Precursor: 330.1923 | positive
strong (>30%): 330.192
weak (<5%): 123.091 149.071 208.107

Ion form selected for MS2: [M+H]+. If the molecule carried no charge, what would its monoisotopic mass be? 329.1852. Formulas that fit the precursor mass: C13H28FNO7 (+0.1 ppm), C17H23N5O2 (-0.5 ppm), C12H24ClN9 (+2.1 ppm), C11H29Cl2N7 (-3.4 ppm), C12H23F4N5O (+3.5 ppm); 13 CHNOPSFCl formulas within 5 ppm. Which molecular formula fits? C17H23N5O2. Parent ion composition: C17H24N5O2+. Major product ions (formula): 149.071 C8H9N2O+, 123.091 C7H11N2+. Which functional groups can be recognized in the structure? amide; imidazole; pyrazole. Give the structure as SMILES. Cn1nc(C2CCCOC2)cc1NC(=O)c1cnc2n1CCCC2. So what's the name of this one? N-[1-methyl-3-(oxan-3-yl)-1H-pyrazol-5-yl]-5H,6H,7H,8H-imidazo[1,2-a]pyridine-3-carboxamide. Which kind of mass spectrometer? Orbitrap ID-X. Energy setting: NCE 20%.
